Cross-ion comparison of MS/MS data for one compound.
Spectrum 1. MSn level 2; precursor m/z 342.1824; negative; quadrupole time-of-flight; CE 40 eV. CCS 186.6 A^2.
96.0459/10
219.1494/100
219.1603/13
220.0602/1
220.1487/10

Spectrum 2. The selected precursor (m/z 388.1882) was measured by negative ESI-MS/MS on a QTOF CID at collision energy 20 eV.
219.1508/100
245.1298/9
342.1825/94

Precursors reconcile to 343.1897 from 342.1824 as [M-H]-; 343.1900 from 388.1882 as [M+HCOO]-.
formula	C19H25N3O3
fragments	from the [M-H]- precursor, 219.1494 C13H19N2O-; 96.0459 C5H6NO-
smiles	Cc1ccccc1C(C)(C)CNC(=O)CNC(=O)NCc1ccco1
